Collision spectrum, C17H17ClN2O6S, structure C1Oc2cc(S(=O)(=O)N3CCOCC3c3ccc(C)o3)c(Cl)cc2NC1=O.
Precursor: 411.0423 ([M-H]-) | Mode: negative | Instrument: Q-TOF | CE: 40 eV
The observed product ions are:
(145.0167, 25);
(152.9984, 46);
(180.9935, 1000);
(196.9891, 159);
(244.9553, 23);
(383.0481, 72);
(411.0439, 164)
CCS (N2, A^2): 186.2
